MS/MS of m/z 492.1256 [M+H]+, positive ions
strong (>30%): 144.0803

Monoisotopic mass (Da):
491.1185
Elemental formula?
C22H25N3O6S2
Precursor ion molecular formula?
C22H26N3O6S2+
Groups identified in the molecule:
lactam, methoxy, sulfonamide, benzene ring, indole
Compound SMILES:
COc1ccc(N2C(=O)C(C)(C)CS2(=O)=O)cc1S(=O)(=O)NCCc1c[nH]c2ccccc12
Instrument:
Orbitrap ID-X
Energy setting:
NCE 20%
